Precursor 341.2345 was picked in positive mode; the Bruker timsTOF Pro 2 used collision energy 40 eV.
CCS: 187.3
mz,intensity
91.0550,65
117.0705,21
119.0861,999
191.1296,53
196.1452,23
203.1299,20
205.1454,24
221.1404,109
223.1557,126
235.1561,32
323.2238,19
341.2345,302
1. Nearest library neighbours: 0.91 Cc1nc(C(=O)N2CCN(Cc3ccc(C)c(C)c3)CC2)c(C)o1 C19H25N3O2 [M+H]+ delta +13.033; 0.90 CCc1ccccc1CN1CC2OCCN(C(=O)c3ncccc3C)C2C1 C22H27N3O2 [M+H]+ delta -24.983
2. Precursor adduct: [M+H]+
3. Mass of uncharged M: 340.2263
4. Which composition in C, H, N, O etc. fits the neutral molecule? C20H28N4O
5. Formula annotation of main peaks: 223.1557 C11H19N4O+, 221.1404 C11H17N4O+, 119.0861 C9H11+
6. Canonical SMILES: Cc1cccc(CN(C)c2cc(N3CCCC(CO)C3)ncn2)c1C
